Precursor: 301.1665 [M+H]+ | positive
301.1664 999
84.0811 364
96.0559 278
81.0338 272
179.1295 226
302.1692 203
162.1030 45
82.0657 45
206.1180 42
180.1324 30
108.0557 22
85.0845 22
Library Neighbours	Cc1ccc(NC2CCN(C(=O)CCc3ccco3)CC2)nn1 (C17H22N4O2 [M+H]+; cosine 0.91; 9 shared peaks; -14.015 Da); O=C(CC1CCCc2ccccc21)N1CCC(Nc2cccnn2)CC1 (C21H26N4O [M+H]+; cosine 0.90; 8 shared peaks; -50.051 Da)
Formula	C16H20N4O2
Rdbe	9
Groups	amide, piperidine, furan
Smiles	c1ccoc1CCC(=O)N1CCC(Nc2cccnn2)CC1
Instrument	Bruker timsTOF Pro 2
Collision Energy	20/40/60 eV combined
Ccs	162.1
